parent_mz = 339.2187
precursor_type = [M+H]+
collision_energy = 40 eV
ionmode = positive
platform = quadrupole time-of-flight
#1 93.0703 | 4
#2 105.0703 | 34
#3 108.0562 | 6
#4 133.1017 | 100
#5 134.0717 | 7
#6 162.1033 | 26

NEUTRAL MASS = 338.2107
PRECURSOR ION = C20H27N4O+
FORMULA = C20H26N4O
RDBE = 10
GROUPS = amide, aniline nitrogen, benzene ring, piperidine, pyrimidine
SMILES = Cc1ccc(C(C)(C)C(=O)NC2CCCN(c3ncccn3)C2)cc1
